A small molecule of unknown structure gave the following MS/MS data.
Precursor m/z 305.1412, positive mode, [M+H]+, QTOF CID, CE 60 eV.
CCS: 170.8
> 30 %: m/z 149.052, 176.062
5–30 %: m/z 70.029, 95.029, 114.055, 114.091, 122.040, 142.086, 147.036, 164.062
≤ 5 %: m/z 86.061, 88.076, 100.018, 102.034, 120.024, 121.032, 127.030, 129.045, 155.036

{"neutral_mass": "304.1336", "precursor_ion": "C15H18FN4O2+", "formula": "C15H17FN4O2", "rdbe": "9", "smiles": "O=C(CCNc1ncnc2cccc(F)c12)N1CCOCC1"}
